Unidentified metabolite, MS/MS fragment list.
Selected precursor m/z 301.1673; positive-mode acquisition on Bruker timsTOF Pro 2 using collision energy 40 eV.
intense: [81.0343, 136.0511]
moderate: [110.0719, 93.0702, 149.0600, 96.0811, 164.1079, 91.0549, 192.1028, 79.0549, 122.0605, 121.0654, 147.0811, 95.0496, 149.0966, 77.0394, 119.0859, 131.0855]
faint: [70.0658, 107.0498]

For [M+H]+ the neutral molecule weighs 301.1673 - 1.0073 = 300.1600.
At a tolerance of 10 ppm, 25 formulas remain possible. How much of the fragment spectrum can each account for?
C13H21FN4O3 +0.8 ppm, 100%
C14H25N2O3P -0.9 ppm, 100%
C16H20N4O2 +4.7 ppm, 100%
C13H24N4O2S -6.6 ppm, 100%
C9H17FN10O +9.8 ppm, 100%
Coverage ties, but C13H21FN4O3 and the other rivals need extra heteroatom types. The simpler C16H20N4O2 is right (+4.7 ppm; RDBE 9).
Assign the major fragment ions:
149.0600 C9H9O2+, loss of C7H12N4
136.0511 C6H6N3O+, loss of C10H15NO
110.0719 C5H8N3+, loss of C11H13NO2
93.0702 C7H9+, loss of C9H12N4O2
81.0343 C5H5O+, loss of C11H16N4O
Cleaved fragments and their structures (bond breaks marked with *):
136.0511 *C(=O)Nc1ccnnc1C
110.0719 *Nc1ccnnc1C
81.0343 *C(*)c1ccco1
The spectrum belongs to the C16H20N4O2 compound Cc1nnccc1NC(=O)N1CCC(C)CC1c1ccco1.
